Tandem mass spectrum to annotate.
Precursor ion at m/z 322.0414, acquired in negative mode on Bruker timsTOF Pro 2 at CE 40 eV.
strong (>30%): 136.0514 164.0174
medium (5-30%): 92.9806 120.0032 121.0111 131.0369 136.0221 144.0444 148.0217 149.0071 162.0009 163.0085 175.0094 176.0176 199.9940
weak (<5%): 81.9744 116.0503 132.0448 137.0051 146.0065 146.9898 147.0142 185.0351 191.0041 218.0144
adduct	[M-H]-
formula	C14H14ClN3O2S
smiles	O=C(NCc1nc(C2CC2)no1)C1CC1c1ccc(Cl)s1
